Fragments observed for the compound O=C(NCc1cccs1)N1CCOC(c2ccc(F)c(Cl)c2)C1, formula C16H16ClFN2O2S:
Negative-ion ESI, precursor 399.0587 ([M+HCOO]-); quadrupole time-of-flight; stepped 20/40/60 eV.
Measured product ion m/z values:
Ion m/z,RelativeIntensity,Ion
138.0017,0.03,C6H4NOS-
148.0570,0.04,C9H7FN-
158.0605,0.04,C10H8NO-
171.0020,0.31,
184.0338,0.23,C9H8ClFN-
194.0377,0.06,C10H9ClNO-
214.0444,1.00,C10H10ClFNO-
353.0538,0.74,C16H15ClFN2O2S-
